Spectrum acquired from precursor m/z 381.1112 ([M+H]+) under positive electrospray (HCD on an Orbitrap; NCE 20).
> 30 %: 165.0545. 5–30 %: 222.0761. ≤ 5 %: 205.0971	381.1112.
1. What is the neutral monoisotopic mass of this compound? 380.1042
2. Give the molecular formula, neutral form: C17H20N2O6S
3. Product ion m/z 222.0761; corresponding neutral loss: C6H9NO2S
4. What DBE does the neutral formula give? 9
5. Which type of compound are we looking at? Amino acids, peptides, and analogues
6. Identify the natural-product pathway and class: Amino acids and Peptides / β-lactams
7. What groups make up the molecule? carboxylic acid, amide, lactam, methoxy, thioether, benzene ring
8. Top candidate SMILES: COc1cccc(OC)c1C(=O)NC1C(=O)N2C1SC(C)(C)C2C(=O)O
9. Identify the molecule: methicillin
10. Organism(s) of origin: Tanacetum argenteum
